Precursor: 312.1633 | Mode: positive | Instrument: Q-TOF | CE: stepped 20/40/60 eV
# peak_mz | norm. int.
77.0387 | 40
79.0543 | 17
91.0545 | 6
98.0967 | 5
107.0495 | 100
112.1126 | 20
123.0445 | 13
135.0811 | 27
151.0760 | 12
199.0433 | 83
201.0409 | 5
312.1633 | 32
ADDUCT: [M+H]+
FORMULA: C16H25NO3S
FRAGMENTS: 199.0433 C9H11O3S+; 107.0495 C7H7O+; 77.0387 C6H5+
DIAGNOSTIC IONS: 77.0387 = phenyl
RDBE: 5
SMILES: CCOc1cc(C)ccc1S(=O)(=O)N1CC(C)CC(C)C1
